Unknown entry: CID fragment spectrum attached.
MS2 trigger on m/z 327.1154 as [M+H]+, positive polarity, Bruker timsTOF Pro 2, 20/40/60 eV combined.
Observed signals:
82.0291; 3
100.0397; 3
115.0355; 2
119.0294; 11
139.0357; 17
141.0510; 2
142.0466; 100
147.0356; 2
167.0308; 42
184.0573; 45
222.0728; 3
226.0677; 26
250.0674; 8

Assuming [M+H]+, subtracting the adduct gives 327.1154 - 1.0073 = 326.1081 Da for the neutral.
Candidates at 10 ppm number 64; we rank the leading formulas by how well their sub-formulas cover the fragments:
C15H16F2N2O4 +1.0 ppm, 100%
C10H22N4O4S2 -0.4 ppm, 95%
C10H14N8O5 -1.8 ppm, 94%
C8H13F3N8O3 +5.7 ppm, 79%
The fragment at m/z 119.0294 argues against C10H22N4O4S2, since only C15H16F2N2O4 gives a fit, namely C8H4F+.
The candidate C15H16F2N2O4 wins on explained fragment intensity; error +1.0 ppm, RDBE 8.
Major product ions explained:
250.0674 C13H10F2NO2+, loss of C2H7NO2
226.0677 C11H10F2NO2+, loss of C4H7NO2
222.0728 C12H10F2NO+, loss of C3H7NO3
184.0573 C9H8F2NO+, loss of C6H9NO3
167.0308 C9H5F2O+, loss of C6H12N2O3
142.0466 C7H6F2N+, loss of C8H11NO4
139.0357 C8H5F2+, loss of C7H12N2O4
119.0294 C8H4F+, loss of C7H13FN2O4
100.0397 C4H6NO2+, loss of C11H11F2NO2
Structural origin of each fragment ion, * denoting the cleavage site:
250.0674 *C(=O)C1(NC(=O)CC(*)c2c(F)cccc2F)CC1
226.0677 *C(=O)CC(NC(C)=O)c1c(F)cccc1F
222.0728 *C(CC(=O)NC1(*)CC1)c1c(F)cccc1F
184.0573 *C(NC(C)=O)c1c(F)cccc1F
What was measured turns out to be CC(=O)NC(CC(=O)NC1(C(=O)O)CC1)c1c(F)cccc1F, i.e. C15H16F2N2O4.
Closely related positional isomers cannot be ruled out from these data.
